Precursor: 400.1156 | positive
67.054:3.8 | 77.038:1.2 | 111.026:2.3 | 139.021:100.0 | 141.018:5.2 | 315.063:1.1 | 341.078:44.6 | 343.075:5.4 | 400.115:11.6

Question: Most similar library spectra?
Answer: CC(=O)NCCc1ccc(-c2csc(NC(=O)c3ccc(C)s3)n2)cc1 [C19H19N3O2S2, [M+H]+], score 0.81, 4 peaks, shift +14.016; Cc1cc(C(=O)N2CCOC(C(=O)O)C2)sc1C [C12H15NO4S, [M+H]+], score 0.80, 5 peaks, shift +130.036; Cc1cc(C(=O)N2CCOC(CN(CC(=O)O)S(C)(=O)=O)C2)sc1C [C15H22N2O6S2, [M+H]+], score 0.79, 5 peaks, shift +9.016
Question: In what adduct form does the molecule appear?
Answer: [M+H]+
Question: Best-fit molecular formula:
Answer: C20H21N3O2S2
Question: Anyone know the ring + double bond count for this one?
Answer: 12
Question: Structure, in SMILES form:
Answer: CC(=O)NC(C)c1ccc(-c2csc(NC(=O)c3cc(C)c(C)s3)n2)cc1
Question: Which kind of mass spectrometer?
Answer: Bruker timsTOF Pro 2
Question: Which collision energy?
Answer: stepped 20/40/60 eV
Question: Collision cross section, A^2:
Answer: 209.1
